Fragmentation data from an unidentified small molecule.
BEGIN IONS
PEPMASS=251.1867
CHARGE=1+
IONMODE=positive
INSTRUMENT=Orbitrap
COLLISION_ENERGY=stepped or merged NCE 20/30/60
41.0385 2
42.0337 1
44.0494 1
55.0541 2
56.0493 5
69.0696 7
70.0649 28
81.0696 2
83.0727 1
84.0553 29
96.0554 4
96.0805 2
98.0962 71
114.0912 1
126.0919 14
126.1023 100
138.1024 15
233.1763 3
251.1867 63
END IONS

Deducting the [M+H]+ adduct from the precursor gives 251.1867 - 1.0073 = 250.1794 Da.
5 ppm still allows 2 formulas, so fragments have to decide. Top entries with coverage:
C13H22N4O +0.2 ppm, 100%
C10H23FN4O2 -4.3 ppm, 43%
Formula C13H22N4O matches the most product ion signal (+0.2 ppm, 5 rings plus double bonds).
Main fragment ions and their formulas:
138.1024 C7H12N3+, loss of C6H11NO
126.1023 C6H12N3+, loss of C7H11NO
98.0962 C6H12N+, loss of C7H11N3O
84.0553 C3H6N3+, loss of C10H17NO
70.0649 C4H8N+, loss of C9H15N3O
Structural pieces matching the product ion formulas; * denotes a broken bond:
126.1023 *Nc1cc(C(C)C)[nH]n1
98.0962 *C1(C)CCCNC1
84.0553 *Nc1cc(*)[nH]n1
70.0649 *CCCNC*
Answer: C13H22N4O, CC(C)c1cc(NC(=O)C2(C)CCCNC2)n[nH]1
